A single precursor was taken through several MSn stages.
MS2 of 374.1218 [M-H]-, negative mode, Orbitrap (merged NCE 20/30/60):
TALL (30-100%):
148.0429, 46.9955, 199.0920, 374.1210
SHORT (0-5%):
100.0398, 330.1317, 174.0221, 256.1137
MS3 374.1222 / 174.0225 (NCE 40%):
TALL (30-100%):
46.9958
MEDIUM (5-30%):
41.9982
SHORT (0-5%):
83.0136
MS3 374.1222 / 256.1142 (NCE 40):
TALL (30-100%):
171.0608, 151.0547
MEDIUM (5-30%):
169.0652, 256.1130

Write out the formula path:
C20H21FNO3S-, minus C14H13F gives C6H8NO3S-
C20H21FNO3S-, minus C4H6O2S gives C16H15FNO-
Empirical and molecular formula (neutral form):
C20H22FNO3S
Structure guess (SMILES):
c1cccc(-c2ccc(C(C)C(=O)NC(CCSC)C(=O)O)cc2F)c1
Putative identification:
Flurbiprofen L-methionine
